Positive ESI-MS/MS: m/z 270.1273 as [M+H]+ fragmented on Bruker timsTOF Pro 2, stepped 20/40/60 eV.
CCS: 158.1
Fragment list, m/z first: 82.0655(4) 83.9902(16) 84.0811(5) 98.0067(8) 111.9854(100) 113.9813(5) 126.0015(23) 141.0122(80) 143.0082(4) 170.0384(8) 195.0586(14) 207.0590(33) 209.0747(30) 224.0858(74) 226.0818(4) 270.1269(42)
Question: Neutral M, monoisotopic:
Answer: 269.1198
Question: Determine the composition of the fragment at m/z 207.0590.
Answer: C10H11N2OS+
Question: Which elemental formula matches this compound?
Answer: C12H19N3O2S
Question: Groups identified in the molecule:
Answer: amide; primary amine; piperidine; thiazole
Question: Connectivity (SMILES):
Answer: CCOC1CCCN(C(=O)c2csc(CN)n2)C1
